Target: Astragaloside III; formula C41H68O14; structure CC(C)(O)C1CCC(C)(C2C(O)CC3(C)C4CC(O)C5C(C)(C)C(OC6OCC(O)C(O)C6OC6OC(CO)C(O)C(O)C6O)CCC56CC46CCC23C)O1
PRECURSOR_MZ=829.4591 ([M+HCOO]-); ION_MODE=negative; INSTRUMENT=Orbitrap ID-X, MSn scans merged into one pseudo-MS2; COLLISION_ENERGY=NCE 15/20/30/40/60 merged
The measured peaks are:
783.451 999 C41H67O14-
71.013 622 C3H3O2-
85.029 429 C4H5O2-
101.024 352 C4H5O3-
59.013 341 C2H3O2-
73.029 206 C3H5O2-
113.024 170 C5H5O3-
83.013 162 C4H3O2-
829.457 132
161.045 100 C6H9O5-
89.024 95 C3H5O3-
55.019 80 C3H3O-
